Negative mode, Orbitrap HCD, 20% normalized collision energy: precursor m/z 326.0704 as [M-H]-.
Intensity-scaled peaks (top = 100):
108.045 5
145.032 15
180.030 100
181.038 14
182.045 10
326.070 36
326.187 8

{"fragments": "181.038 C8H7NO4-; 180.030 C8H6NO4-; 145.032 C6H9O2S-", "formula": "C14H17NO6S", "rdbe": "7", "smiles": "C1CCCC=C1S(=O)(=O)Nc1cc(C(=O)O)cc(OC)c1O"}
